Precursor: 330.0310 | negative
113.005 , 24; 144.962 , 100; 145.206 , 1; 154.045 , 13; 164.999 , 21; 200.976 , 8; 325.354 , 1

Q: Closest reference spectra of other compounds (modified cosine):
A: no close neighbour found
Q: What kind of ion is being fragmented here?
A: [M-H]-
Q: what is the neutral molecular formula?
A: C14H15Cl2NO4
Q: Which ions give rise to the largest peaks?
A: 164.999 C8H4ClNO-; 144.962 C6H3Cl2-
Q: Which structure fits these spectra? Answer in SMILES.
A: c1(Cl)ccc(C(=O)N(CC(=O)O)C2CCOCC2)c(Cl)c1
Q: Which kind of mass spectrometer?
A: Bruker timsTOF Pro 2
Q: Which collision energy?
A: 40 eV
Q: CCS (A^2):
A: 174.8
